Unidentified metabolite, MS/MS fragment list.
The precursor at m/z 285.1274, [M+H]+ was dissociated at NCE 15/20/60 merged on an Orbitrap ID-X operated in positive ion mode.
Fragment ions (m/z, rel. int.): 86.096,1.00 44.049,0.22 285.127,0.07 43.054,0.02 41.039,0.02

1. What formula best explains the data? C13H20N2O3S
2. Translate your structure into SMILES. CCCNC(C)C(=O)Nc1c(C)csc1C(=O)OC
3. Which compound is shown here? Articaine
